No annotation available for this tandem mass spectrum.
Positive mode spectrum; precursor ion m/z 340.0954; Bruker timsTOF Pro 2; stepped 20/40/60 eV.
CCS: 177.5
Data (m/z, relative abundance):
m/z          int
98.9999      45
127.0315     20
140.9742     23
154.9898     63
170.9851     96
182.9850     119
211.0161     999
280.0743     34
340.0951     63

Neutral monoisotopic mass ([M+H]+): 340.0954 - 1.0073 = 339.0881 Da
Entry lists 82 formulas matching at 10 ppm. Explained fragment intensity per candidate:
C9H17F4N3O4S +1.6 ppm, 98%
C16H18ClNO5 +2.3 ppm, 100%
C15H18NO6P +2.8 ppm, 92%
C14H20ClF2NO2S +2.9 ppm, 93%
C13H20F2NO3PS +3.4 ppm, 83%
The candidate C16H18ClNO5 wins on explained fragment intensity; error +2.3 ppm, RDBE 8.
MS2 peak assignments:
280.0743 C14H15ClNO3+, loss of C2H4O2
211.0161 C10H8ClO3+, loss of C6H11NO2
182.9850 C8H4ClO3+, loss of C8H15NO2
170.9851 C7H4ClO3+, loss of C9H15NO2
154.9898 C7H4ClO2+, loss of C9H15NO3
98.9999 C5H4Cl+, loss of C11H15NO5
Fragment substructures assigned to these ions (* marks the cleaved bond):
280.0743 *C1CCCN1C(=O)c1cc(Cl)c2c(c1)OCCCO2
211.0161 *C(=O)c1cc(Cl)c2c(c1)OCCCO2
Hence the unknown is COC(=O)C1CCCN1C(=O)c1cc(Cl)c2c(c1)OCCCO2, corresponding to C16H18ClNO5.
